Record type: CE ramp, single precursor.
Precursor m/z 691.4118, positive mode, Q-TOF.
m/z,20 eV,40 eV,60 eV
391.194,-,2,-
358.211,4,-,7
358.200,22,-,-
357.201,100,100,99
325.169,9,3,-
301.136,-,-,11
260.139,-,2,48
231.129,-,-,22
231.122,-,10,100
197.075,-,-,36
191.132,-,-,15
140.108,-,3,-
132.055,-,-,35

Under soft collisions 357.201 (C16H26N6NaO2+) leads; under hard collisions 231.122 (C10H16N4NaO+) leads.
{"adduct": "[2M+Na]+", "formula": "C16H26N6O2", "smiles": "Cn1cnnc1CC1(O)CCCN(Cc2nc(C(C)(C)C)no2)C1"}
